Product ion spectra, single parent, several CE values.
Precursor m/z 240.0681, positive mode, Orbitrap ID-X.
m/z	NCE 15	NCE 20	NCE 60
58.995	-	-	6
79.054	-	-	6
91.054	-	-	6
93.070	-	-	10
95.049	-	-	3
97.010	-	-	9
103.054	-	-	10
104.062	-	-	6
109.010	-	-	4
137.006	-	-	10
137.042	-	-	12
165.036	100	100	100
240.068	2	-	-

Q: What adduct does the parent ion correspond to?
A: [M+H]+
Q: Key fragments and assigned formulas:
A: 165.036 C9H9OS+; 137.042 C8H9S+
Q: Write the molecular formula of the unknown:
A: C11H13NO3S
Q: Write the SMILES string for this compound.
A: O=C(O)CNC(=O)c1cc2c(s1)CCCC2
